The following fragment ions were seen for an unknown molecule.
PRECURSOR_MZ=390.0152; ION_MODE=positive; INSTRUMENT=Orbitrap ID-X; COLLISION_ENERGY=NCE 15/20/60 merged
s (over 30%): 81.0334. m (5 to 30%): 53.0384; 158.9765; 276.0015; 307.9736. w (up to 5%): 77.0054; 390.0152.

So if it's [M+H]+, the molecule itself is 390.0152 - 1.0073 = 389.0079 Da.
Mass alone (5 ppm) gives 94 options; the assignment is C16H17Cl2NO2S2, error +0.4 ppm, RDBE 8.
Here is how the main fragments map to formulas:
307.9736 C11H12Cl2NOS2+, loss of C5H6O
276.0015 C11H12Cl2NOS+, loss of C5H6OS
158.9765 C7H5Cl2+, loss of C9H13NO2S2
81.0334 C5H5O+, loss of C11H13Cl2NOS2
53.0384 C4H5+, loss of C12H13Cl2NO2S2
Structural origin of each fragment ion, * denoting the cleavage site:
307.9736 *SCCNC(=O)CSCc1c(Cl)cccc1Cl
276.0015 *CCNC(=O)CSCc1c(Cl)cccc1Cl
158.9765 *Cc1c(Cl)cccc1Cl
81.0334 *Cc1ccco1
What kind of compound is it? Benzene and substituted derivatives / Halobenzenes
The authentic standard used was 2-[(2,6-dichlorobenzyl)sulfanyl]-N-{2-[(2-furylmethyl)sulfanyl]ethyl}acetamide, C16H17Cl2NO2S2, SMILES O=C(CSCc1c(Cl)cccc1Cl)NCCSCc1ccco1.
